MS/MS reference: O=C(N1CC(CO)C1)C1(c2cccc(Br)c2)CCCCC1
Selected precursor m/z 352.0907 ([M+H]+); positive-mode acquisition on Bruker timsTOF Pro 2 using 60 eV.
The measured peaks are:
m/z 182.944=21 / 168.965=1000 <C7H6Br+> / 154.948=34 <C6H4Br+> / 129.071=40 / 116.062=81 / 104.062=23 / 90.046=81 <C7H6+> / 89.040=60 <C7H5+> / 81.071=49 <C6H9+>.
Ion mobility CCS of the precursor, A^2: 250.6
